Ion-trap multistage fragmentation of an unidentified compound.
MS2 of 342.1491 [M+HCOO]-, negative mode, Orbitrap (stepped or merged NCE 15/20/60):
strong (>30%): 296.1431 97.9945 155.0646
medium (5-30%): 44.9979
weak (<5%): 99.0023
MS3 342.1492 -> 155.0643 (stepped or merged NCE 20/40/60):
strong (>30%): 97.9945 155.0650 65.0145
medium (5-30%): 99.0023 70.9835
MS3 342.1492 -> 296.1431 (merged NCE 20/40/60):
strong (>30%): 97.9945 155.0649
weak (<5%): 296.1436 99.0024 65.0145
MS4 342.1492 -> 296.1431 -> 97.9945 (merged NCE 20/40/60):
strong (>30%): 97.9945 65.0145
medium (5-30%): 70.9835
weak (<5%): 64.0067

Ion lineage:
C15H24N3O4S- -(C8H13NO4)-> C7H11N2S-
C15H24N3O4S- -(CH2O2)-> C14H22N3O2S- -(C11H20NO2)-> C3H2N2S-
1. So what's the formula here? C14H23N3O2S
2. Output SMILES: CC(C)(C)c1cnc(NC(=O)NC2CC(O)C2(C)C)s1
3. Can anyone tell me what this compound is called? 1-(5-tert-butyl-1,3-thiazol-2-yl)-3-(3-hydroxy-2,2-dimethylcyclobutyl)urea
